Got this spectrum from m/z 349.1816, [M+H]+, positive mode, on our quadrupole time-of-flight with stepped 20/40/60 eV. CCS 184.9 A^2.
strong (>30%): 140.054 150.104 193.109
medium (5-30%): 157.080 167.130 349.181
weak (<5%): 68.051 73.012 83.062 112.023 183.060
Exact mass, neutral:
348.1732
Parent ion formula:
C16H25N6OS+
Q: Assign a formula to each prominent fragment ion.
193.109 C9H13N4O+; 167.130 C8H15N4+; 157.080 C7H13N2S+; 150.104 C8H12N3+; 140.054 C7H10NS+
Peak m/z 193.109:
C9H13N4O+
If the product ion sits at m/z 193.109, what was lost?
C7H12N2S
Neutral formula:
C16H24N6OS
Total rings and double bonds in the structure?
8
Functional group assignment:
urea, thiazole
Annotation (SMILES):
O=C(NC(CC)c1ncc(C)s1)NC1CCCn2nc(CC)nc21
